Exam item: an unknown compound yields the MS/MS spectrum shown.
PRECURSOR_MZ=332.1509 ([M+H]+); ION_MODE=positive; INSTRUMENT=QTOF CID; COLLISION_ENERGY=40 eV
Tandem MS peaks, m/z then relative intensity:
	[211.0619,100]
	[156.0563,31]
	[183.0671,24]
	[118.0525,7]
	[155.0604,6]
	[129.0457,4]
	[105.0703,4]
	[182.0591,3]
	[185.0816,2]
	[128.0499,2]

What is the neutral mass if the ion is [M+H]+? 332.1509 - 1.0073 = 331.1436 Da.
My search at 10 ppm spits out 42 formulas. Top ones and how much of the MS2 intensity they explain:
C19H17N5O +0.9 ppm, 100%
C16H18FN5O2 -2.5 ppm, 100%
C16H21N5OS -9.2 ppm, 100%
Tied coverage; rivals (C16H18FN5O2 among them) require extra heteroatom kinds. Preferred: C19H17N5O, +0.9 ppm, RDBE 14.
Assign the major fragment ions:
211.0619 C11H7N4O+, loss of C8H11N
183.0671 C10H7N4+, loss of C9H11NO
156.0563 C9H6N3+, loss of C10H12N2O
105.0703 C8H9+, loss of C11H9N5O
For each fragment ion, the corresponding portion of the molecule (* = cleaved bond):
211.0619 *C(=O)c1ccc(-n2ncc(C#N)c2N)cc1
183.0671 *c1ccc(-n2ncc(C#N)c2N)cc1
156.0563 *c1ccc(-n2ncc(*)c2N)cc1
105.0703 *c1cc(C)cc(C)c1
Candidate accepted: c1(C)cc(C)cc(NC(=O)c2ccc(-n3ncc(C#N)c3N)cc2)c1, C19H17N5O.
